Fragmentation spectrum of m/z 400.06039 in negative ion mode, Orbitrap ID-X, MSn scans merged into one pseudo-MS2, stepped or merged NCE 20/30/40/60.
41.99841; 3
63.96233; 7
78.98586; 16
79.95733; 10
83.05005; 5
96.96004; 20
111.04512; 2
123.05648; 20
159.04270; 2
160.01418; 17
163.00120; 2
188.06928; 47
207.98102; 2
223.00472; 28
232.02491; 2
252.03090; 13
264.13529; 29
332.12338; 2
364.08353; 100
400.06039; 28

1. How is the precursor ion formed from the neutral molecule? [M+Cl]-
2. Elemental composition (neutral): C15H18F3NO4S
3. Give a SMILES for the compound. CS(=O)(=O)c1cc(CNC(=O)C2(O)CCCC2)cc(C(F)(F)F)c1
